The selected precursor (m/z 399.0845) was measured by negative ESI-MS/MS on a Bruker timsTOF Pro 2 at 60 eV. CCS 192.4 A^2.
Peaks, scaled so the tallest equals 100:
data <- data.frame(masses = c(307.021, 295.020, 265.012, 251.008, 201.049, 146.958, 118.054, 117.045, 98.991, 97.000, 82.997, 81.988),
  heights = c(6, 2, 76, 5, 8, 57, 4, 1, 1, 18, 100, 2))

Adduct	[M-H]-
Neutral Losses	C7H8 (toluene) to 307.021
Formula	C20H20N2O3S2
Rdbe	12
Smiles	c1cc(NS(=O)(=O)c2cccs2)ccc1CC(=O)NCCc1ccccc1
